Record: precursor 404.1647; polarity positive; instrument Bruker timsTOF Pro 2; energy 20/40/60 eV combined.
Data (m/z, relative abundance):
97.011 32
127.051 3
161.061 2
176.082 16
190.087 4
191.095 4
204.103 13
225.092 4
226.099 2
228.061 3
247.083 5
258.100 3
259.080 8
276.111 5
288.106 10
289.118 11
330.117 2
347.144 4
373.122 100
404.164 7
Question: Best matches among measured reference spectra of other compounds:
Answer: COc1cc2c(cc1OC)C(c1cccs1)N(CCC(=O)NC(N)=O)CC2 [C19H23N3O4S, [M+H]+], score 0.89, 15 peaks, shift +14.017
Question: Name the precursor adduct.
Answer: [M+H]+
Question: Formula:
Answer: C20H25N3O4S
Question: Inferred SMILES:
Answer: CNC(=O)NC(=O)CCN1CCc2cc(OC)c(OC)cc2C1c1cccs1
